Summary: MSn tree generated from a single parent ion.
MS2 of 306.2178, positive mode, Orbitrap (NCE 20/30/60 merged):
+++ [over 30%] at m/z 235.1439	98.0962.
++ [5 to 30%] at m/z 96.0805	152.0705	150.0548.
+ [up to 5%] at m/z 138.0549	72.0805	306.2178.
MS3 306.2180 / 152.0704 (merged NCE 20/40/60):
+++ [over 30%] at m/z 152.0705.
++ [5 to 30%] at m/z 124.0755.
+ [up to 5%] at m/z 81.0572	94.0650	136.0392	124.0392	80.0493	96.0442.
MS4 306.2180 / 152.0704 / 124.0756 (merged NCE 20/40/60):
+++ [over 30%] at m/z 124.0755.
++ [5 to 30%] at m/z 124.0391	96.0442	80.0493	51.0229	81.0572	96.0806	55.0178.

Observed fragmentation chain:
C17H28N3O2+, minus C9H18N2 gives C8H10NO2+, minus CO gives C7H10NO+
What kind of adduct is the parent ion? [M+H]+
Identify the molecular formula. C17H27N3O2
Output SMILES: c1(CN2CCCCC2)cc(=O)c(O)c(CN2CCCC2)n1C
